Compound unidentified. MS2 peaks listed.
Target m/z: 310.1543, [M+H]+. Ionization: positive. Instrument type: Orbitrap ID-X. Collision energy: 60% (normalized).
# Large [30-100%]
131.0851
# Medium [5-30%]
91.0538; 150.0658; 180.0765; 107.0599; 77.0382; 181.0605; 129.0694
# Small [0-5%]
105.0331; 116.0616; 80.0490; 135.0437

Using [M+H]+, the arithmetic 310.1543 - 1.0073 gives 309.1470 Da for M.
How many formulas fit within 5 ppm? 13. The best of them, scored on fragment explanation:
C18H19N3O2 -2.3 ppm, 96%
C11H16FN9O +2.7 ppm, 86%
C11H19N9S -4.5 ppm, 82%
Final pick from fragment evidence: C18H19N3O2, at -2.3 ppm, RDBE 11.
The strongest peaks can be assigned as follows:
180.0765 C8H10N3O2+, loss of C10H10
150.0658 C7H8N3O+, loss of C11H12O
131.0851 C10H11+, loss of C8H9N3O2
129.0694 C10H9+, loss of C8H11N3O2
116.0616 C9H8+, loss of C9H12N3O2
107.0599 C6H7N2+, loss of C12H13NO2
91.0538 C7H7+, loss of C11H13N3O2; benzyl/tropylium
77.0382 C6H5+, loss of C12H15N3O2; phenyl
These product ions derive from O=C(NC1CCCc2ccccc21)c1cc2c(nn1)CCOC2, molecular formula C18H19N3O2.
